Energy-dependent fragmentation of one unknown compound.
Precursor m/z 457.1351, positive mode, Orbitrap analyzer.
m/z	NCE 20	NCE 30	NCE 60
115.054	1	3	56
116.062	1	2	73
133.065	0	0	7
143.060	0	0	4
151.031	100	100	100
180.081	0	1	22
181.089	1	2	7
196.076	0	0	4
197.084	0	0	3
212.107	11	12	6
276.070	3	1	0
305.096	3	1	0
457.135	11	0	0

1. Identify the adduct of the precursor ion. [M+H]+
2. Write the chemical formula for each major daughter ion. 151.031 C9H8Cl+; 116.062 C9H8+; 115.054 C9H7+
3. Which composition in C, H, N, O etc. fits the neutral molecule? C24H25ClN2O3S
4. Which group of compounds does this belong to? Benzene and substituted derivatives / Sulfanilides
5. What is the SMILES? C(c1ccccc1NS(=O)(=O)c1ccc(OC)cc1)N(C)CC=Cc1ccc(Cl)cc1
6. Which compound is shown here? kn-92
